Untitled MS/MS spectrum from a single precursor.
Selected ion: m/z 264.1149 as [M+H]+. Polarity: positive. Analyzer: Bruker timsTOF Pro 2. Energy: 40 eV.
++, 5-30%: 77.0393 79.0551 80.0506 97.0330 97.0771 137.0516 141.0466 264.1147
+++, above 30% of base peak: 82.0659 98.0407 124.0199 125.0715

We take [M+H]+, so the intact neutral weighs 264.1149 - 1.0073 = 263.1076 Da.
At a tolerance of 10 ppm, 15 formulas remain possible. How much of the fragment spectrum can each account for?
C5H16ClF2N7O +1.3 ppm, 45%
C10H15F2N3O3 -2.0 ppm, 60%
C13H14FN3O2 +2.4 ppm, 76%
The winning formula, C13H14FN3O2, shows a +2.4 ppm deviation and RDBE 8.
MS2 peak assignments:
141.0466 C6H6FN2O+, loss of C7H9NO
137.0516 C7H6FN2+, loss of C6H9NO2
125.0715 C6H9N2O+, loss of C7H6FNO
124.0199 C6H3FNO+, loss of C7H12N2O
98.0407 C5H5FN+, loss of C8H10N2O2
97.0771 C5H9N2+, loss of C8H6FNO2
97.0330 C5H4FN+, loss of C8H11N2O2
82.0659 C5H8N+, loss of C8H7FN2O2
Compound: O=C1CC2CCC(CN1)N2C(=O)c1ccncc1F; Formula: C13H14FN3O2
